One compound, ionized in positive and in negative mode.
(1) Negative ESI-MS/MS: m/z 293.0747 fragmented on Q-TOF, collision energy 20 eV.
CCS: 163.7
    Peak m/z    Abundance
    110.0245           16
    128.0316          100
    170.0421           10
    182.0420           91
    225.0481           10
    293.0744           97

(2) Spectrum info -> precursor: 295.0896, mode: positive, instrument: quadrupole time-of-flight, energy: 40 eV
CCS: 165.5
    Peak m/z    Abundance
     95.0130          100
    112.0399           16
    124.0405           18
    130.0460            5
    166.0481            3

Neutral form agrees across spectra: 294.0820 from 293.0747 as [M-H]-; 294.0823 from 295.0896 as [M+H]+.
Q: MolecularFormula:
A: C14H12F2N2O3
Q: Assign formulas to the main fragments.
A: from the [M+H]+ precursor, 166.0481 C8H8NO3+, 130.0460 C6H6F2N+, 95.0130 C5H3O2+
Q: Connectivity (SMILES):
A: O=C(CCNC(=O)c1ccco1)Nc1ccc(F)c(F)c1
Q: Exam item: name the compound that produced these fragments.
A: N-(3,4-difluorophenyl)-3-[(furan-2-yl)formamido]propanamide
